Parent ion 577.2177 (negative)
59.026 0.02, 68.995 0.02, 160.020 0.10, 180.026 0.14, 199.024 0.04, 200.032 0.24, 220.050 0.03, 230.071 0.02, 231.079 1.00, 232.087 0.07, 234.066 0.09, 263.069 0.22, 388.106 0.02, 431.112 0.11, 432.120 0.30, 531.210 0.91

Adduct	[M+HCOO]-
Formula	C29H27F3N6O
Fragments	531.210 C29H26F3N6O-; 263.069 C15H10F3O-; 232.087 C15H10N3-
Neutral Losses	CH2O2 (formic acid from the adduct) to 531.210
Smiles	Cc1ccc(C(=O)Nc2ccc(CN3CCN(C)CC3)c(C(F)(F)F)c2)cc1C#Cc1cnc2[nH]ncc2c1
Instrument	Orbitrap ID-X
Collision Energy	NCE 15/20/60 merged
